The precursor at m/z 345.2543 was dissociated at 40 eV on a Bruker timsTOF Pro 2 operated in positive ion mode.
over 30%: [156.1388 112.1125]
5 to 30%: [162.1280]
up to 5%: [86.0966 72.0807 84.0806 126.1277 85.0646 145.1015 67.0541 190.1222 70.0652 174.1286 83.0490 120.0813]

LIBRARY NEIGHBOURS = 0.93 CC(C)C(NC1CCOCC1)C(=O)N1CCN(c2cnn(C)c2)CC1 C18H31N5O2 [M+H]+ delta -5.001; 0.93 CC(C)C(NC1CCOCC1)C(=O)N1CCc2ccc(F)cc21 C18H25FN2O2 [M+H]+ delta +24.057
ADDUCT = [M+H]+
CANDIDATE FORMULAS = C21H32N2O2 (+1.9 ppm), C19H37O3P (-2.9 ppm), C11H30F2N8O2 (+3.0 ppm), C17H28N8 (+9.7 ppm); 15 CHNOPSFCl formulas within 10 ppm
FORMULA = C21H32N2O2
PRECURSOR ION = C21H33N2O2+
FRAGMENTS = 162.1280 C11H16N+, 156.1388 C9H18NO+, 112.1125 C7H14N+
DIAGNOSTIC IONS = 72.0807 = valine immonium; 70.0652 = pyrrolinium (proline/pyrrolidine immonium)
RDBE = 7
SMILES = CC(C)C(NC1CCOCC1)C(=O)N1CC(c2ccccc2)CC1C
